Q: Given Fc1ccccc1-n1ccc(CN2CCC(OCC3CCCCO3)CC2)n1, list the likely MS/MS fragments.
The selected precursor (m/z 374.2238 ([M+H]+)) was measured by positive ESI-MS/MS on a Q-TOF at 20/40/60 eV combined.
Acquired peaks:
# HIGH, above 30% of base peak
374.225 [C21H29FN3O2+] 175.068 [C10H8FN2+]
# MID, 5-30%
258.141 [C15H17FN3+] 148.057 135.049
# LOW, below 5%
134.041 128.050 122.041
Collision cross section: 196.8
